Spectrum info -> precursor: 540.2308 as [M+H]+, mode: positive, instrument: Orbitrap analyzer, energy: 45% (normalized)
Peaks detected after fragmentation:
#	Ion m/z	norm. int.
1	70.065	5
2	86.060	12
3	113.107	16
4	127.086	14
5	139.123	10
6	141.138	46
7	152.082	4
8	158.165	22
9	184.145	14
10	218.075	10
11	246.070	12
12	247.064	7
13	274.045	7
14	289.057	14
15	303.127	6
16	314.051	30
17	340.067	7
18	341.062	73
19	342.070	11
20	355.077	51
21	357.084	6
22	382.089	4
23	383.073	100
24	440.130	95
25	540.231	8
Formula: C27H34ClN7OS
Name: JQ-35, (S)-
Smiles: Cc1sc2c(c1C)C(c1ccc(Cl)cc1)=NC(CC(=O)NCCCN1CCN(C)CC1)c1nnc(C)n1-2
